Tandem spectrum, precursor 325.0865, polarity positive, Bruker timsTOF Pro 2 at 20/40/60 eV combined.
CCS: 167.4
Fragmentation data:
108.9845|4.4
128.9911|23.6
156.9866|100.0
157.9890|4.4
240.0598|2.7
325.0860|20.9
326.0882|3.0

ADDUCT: [M+H]+
FORMULA: C14H14ClFN4O2
SMILES: O=C(c1ccc(F)cc1Cl)N1CCC(n2cn[nH]c2=O)CC1
